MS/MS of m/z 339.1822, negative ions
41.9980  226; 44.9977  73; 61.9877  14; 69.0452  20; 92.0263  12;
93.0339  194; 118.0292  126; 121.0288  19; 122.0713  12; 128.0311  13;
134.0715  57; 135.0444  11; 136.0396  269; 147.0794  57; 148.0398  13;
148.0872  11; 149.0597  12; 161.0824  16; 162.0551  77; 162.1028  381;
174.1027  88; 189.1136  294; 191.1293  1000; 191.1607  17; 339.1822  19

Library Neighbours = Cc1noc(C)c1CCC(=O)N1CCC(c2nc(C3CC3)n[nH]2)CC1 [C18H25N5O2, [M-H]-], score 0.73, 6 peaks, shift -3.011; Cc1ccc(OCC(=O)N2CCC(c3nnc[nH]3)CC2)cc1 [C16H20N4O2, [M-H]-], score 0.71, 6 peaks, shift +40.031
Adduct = [M-H]-
Formula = C19H24N4O2
Precursor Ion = C19H23N4O2-
Smiles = CCOc1ccccc1C(=O)N1CCC(c2nc(C3CC3)n[nH]2)CC1
Name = 4-(5-CYCLOPROPYL-4H-1,2,4-TRIAZOL-3-YL)-1-(2-ETHOXYBENZOYL)PIPERIDINE
Instrument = Orbitrap ID-X
Collision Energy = 60% (normalized)
